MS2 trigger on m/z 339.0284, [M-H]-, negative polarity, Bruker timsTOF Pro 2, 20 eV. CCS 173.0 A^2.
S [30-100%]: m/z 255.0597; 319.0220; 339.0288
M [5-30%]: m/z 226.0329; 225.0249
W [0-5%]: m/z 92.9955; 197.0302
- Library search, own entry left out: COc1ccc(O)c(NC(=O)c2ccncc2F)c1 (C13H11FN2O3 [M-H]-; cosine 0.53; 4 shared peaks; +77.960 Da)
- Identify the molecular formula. C14H13FN2O3S2
- Which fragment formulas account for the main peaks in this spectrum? 319.0220 C14H11N2O3S2-; 226.0329 C13H8NOS-; 225.0249 C13H7NOS-
- Moieties: amide, sulfonamide, benzene ring, thiophene, aryl fluoride
- Structure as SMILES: CNS(=O)(=O)c1ccc2c(c1)N(C(=O)c1sccc1F)CC2
